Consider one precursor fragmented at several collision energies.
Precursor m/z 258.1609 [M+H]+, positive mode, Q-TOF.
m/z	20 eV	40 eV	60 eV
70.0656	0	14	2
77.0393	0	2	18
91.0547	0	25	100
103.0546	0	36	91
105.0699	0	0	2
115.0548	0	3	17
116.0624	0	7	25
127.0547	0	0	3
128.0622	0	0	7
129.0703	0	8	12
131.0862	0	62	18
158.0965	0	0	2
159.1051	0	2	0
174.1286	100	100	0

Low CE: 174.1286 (C12H16N+) most intense. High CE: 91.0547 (C7H7+) most intense.
MS2 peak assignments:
174.1286 C12H16N+, 131.0862 C10H11+, 129.0703 C10H9+, 116.0624 C9H8+, 115.0548 C9H7+, 103.0546 C8H7+, 91.0547 C7H7+, 77.0393 C6H5+
Determine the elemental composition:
C15H19N3O
Top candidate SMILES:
Cc1nnc(CN2CCC(c3ccccc3)CC2)o1
